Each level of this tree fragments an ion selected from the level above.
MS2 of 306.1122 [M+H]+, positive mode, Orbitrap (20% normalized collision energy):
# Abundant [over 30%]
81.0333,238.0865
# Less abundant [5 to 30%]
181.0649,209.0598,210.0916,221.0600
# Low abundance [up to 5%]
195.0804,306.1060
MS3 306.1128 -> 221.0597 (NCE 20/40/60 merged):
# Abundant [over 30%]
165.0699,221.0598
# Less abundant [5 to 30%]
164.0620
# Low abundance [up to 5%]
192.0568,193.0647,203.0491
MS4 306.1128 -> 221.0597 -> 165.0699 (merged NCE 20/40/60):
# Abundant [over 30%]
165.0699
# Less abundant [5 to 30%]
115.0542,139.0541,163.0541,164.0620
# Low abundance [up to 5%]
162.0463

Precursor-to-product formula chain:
C19H16NO3+ -(C4H7NO)-> C15H9O2+ -(C2O2)-> C13H9+
FORMULA: C19H15NO3
SMILES: O=C(Cc1coc2ccc3ccccc3c12)NCc1ccco1
